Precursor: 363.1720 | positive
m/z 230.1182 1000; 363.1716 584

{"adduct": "[M+H]+", "candidate_formulas": "C20H27O4P (+0.1 ppm), C19H23FN2O4 (+1.5 ppm), C10H27ClN6O6 (-9.2 ppm); 76 CHNOPSFCl formulas within 10 ppm", "formula": "C19H23FN2O4", "groups": "carboxylic acid; amide; benzene ring; pyrrolidine", "smiles": "O=C(Nc1cccc(C(=O)N2CCC(F)(C(=O)O)C2)c1)C1CCCCC1", "name": "1-(3-cyclohexaneamidobenzoyl)-3-fluoropyrrolidine-3-carboxylic acid", "instrument": "Bruker timsTOF Pro 2", "collision_energy": "20 eV", "ccs": "195.2"}
